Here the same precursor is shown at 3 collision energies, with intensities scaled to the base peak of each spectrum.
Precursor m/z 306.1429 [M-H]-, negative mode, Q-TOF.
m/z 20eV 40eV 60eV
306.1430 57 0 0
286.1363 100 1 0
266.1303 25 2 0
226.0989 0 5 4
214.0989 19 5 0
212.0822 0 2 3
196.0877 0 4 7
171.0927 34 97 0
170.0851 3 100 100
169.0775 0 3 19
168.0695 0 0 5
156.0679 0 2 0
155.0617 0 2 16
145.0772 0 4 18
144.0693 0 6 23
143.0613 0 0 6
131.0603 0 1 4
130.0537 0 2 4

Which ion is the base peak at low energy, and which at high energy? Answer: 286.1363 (C16H17FN3O-) and 170.0851 (C11H10N2-), respectively.
{"fragments": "286.1363 C16H17FN3O-, 266.1303 C16H16N3O-, 214.0989 C12H12N3O-, 171.0927 C11H11N2-, 170.0851 C11H10N2-, 169.0775 C11H9N2-, 155.0617 C10H7N2-, 145.0772 C9H9N2-", "formula": "C16H19F2N3O", "smiles": "Cc1c(C(=O)NCCC(C)(F)F)ccc2cnc(C3CC3)n12"}
